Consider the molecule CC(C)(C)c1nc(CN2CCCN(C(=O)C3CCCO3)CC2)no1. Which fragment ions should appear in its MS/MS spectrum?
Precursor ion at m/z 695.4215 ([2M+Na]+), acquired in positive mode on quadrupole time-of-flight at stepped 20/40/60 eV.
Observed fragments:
359.206=1.000 C17H28N4NaO3+
211.145=0.622
168.105=0.110
113.108=0.048 C6H13N2+
112.101=0.022 C6H12N2+
Ion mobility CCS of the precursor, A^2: 259.5
